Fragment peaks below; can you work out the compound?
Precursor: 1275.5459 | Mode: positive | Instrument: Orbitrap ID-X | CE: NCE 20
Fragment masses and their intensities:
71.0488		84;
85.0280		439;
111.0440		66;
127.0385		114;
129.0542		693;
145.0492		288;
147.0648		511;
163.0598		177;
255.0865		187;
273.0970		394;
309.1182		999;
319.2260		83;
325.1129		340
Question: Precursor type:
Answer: [M+H]+
Question: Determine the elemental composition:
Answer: C56H90O32
Question: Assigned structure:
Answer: C=C1CC23CCC4C(C)(C(=O)OC5OC(CO)C(O)C(OC6OC(CO)C(O)C(O)C6O)C5OC5OC(C)C(O)C(O)C5O)CCCC4(C)C2CCC1(OC1OC(CO)C(O)C(OC2OC(CO)C(O)C(O)C2O)C1OC1OC(CO)C(O)C(O)C1O)C3
Question: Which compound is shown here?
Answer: Rebaudioside n
